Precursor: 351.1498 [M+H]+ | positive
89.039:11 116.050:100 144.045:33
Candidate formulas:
C16H22N4O3S (+3.6 ppm), C14H24FN2O5P (+5.2 ppm), C13H24ClFN6S (-8.7 ppm); 68 CHNOPSFCl formulas within 10 ppm
Best-fit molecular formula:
C16H22N4O3S
MS2 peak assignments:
144.045 C9H6NO+, 116.050 C8H6N+
Can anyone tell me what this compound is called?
4-(1H-indole-5-carbonyl)-N-(propan-2-yl)piperazine-1-sulfonamide
Structure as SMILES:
CC(C)NS(=O)(=O)N1CCN(C(=O)c2ccc3[nH]ccc3c2)CC1
Which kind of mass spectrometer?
Bruker timsTOF Pro 2
CE:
60 eV
